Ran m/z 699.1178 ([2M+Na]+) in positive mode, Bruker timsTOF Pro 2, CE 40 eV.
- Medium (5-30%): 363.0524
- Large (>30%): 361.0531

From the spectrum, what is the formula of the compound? C16H13ClF2N2O2
